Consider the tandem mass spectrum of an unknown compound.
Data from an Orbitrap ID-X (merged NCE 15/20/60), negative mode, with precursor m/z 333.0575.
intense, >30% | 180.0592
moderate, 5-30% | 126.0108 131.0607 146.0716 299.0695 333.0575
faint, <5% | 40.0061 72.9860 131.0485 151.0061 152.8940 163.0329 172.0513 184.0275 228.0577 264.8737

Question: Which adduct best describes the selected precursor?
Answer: [M-H]-
Question: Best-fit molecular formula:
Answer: C15H15ClN4OS
Question: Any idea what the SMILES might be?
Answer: Cc1ccc(NC(=S)NNC(=O)Nc2ccc(Cl)cc2)cc1
